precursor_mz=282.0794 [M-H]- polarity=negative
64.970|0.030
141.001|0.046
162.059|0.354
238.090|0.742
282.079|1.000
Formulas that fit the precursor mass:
C7H18N5O3PS (-0.4 ppm), C13H17NO4S (-4.1 ppm), C10H19Cl2N3O2 (+4.4 ppm), C11H11F2N5O2 (-5.0 ppm); 15 CHNOPSFCl formulas within 5 ppm
Molecular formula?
C13H17NO4S
Annotated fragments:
238.090 C12H16NO2S-, 162.059 C6H12NO2S-, 141.001 C6H5O2S-, 64.970 HO2S-
2D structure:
O=C(O)c1cccc(S(=O)(=O)N2CCCCCC2)c1
Which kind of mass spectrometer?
Orbitrap ID-X
Collision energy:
NCE 20
